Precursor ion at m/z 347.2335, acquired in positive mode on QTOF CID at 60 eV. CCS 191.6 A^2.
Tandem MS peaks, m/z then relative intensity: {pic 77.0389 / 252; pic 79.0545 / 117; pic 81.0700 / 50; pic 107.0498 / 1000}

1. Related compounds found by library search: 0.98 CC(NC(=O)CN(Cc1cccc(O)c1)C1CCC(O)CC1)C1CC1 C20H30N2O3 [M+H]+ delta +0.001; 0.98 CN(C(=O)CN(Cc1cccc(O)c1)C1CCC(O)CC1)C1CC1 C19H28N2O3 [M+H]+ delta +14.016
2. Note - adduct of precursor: [M+H]+
3. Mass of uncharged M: 346.2256
4. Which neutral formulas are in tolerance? C17H31FN2O4 (-1.6 ppm), C20H30N2O3 (+1.7 ppm), C18H32F2N2S (+2.3 ppm), C13H27FN8O2 (+6.1 ppm); 20 CHNOPSFCl formulas within 10 ppm
5. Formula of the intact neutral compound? C20H30N2O3
6. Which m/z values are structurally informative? 77.0389 = phenyl
7. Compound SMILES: O=C(CN(Cc1cccc(O)c1)C1CCC(O)CC1)NC1CCCC1
